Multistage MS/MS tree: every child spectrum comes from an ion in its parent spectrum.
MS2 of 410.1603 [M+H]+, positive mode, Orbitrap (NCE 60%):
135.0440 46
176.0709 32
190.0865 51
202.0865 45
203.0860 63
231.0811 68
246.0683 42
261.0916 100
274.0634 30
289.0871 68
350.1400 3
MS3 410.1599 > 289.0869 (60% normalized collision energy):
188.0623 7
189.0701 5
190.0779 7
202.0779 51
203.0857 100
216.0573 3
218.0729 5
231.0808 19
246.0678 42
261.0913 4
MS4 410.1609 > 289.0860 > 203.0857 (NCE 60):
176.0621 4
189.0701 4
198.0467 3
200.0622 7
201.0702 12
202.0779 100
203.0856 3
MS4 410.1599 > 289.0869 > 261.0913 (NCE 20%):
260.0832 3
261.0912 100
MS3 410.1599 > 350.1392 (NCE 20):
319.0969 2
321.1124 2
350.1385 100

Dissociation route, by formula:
C23H24NO6+ -(C4H11NO3)-> C19H13O3+ -(CO)-> C18H13O2+
C23H24NO6+ -(C2H4O2)-> C21H20NO4+
Formula: C23H23NO6
Class: Hexahydrobenzophenanthridine alkaloids
Np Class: Alkaloids > Tyrosine alkaloids > Isoquinoline alkaloids
Name: Acetylcorynoline
Smiles: CC(=O)OC1Cc2cc3c(cc2C2N(C)Cc4c(ccc5c4OCO5)C12C)OCO3
Main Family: Papaveraceae
